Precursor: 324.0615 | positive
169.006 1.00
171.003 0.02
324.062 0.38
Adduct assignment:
[M+H]+
From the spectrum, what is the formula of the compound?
C13H13ClF3NO3
In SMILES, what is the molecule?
COc1ccc(Cl)cc1C(=O)N1CCC(O)(C(F)(F)F)C1
What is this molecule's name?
1-(5-chloro-2-methoxybenzoyl)-3-(trifluoromethyl)pyrrolidin-3-ol
MS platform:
Bruker timsTOF Pro 2
Collision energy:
20 eV
Collision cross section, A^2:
166.2
